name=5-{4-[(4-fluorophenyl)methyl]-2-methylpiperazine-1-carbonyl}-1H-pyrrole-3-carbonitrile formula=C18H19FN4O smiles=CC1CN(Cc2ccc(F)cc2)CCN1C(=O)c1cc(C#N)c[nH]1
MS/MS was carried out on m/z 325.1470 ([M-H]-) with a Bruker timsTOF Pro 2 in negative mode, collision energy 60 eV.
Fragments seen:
STRONG: 90.022 [C5H2N2-], 91.030 [C5H3N2-]
MEDIUM: 104.038 [C6H4N2-], 117.046 [C7H5N2-], 118.017 [C6H2N2O-], 146.037 [C7H4N3O-], 160.052 [C8H6N3O-], 215.094 [C11H11N4O-]
Collision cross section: 185.5
